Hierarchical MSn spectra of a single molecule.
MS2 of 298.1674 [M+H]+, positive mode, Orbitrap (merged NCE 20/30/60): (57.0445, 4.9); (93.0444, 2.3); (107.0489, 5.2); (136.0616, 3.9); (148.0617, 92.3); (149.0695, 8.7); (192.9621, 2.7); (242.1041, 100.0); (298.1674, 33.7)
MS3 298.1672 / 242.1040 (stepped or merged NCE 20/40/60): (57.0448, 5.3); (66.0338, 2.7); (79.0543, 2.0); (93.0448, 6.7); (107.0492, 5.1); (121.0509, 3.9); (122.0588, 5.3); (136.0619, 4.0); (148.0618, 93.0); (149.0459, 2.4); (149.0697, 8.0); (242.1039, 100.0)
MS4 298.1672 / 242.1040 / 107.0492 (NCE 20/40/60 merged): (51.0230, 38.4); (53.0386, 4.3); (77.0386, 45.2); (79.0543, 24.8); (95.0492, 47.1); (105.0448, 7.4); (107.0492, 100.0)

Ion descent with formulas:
C16H20N5O+, minus C4H8 gives C12H12N5O+, minus C5H5N5 gives C7H7O+
- From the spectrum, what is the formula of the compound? C16H19N5O
- Best-matching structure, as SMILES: CC(C)(C)n1nc(Cc2ccccc2O)c2c(N)ncnc21
- Substance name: 2OH-BNPP1
